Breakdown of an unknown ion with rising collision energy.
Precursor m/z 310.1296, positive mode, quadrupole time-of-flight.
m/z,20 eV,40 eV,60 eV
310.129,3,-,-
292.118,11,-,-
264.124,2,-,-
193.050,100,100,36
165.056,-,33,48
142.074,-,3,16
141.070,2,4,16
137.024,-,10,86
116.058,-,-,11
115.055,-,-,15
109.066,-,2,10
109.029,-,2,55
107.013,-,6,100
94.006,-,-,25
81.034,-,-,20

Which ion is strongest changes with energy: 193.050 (C10H9O4+) at the low end, 107.013 (C6H3O2+) at the high end.
Adduct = [M+H]+
Formula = C15H19NO6
Smiles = COc1cc(C(=O)NCC(C)(C)C(=O)O)cc2c1OCCO2
